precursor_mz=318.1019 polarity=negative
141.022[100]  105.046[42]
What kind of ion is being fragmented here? [M-H]-. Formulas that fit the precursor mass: C16H18ClN3O2 (+1.3 ppm), C14H14FN5O3 (+3.5 ppm), C8H16F3N5O5 (-3.7 ppm); 55 CHNOPSFCl formulas within 10 ppm. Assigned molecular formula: C16H18ClN3O2. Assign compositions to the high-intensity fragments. 141.022 C6H6ClN2-, 105.046 C6H5N2-. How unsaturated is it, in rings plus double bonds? 9. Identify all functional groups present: alcohol, urea, benzene ring, pyridine, aryl chloride. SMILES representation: Cc1nccc(NC(=O)NC(CO)Cc2ccccc2)c1Cl. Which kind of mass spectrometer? Bruker timsTOF Pro 2. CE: 40 eV. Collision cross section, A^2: 187.4.
